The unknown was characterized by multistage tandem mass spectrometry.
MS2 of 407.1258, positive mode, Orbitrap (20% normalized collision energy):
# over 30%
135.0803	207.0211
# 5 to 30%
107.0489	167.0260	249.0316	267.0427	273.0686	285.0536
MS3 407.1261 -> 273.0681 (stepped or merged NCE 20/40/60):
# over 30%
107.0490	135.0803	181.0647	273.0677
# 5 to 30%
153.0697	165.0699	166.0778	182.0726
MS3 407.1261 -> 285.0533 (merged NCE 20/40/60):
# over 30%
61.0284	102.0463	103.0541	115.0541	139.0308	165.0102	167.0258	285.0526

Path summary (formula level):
C21H24ClO6+ -(C5H10O4)-> C16H14ClO2+
C21H24ClO6+ -(C8H10O)-> C13H14ClO5+
ADDUCT	[M+H-H2O]+
FORMULA	C21H25ClO7
NAME	Dapagliflozin impurity
SMILES	CCOc1ccc(Cc2cc(C3(O)OC(CO)C(O)C(O)C3O)ccc2Cl)cc1
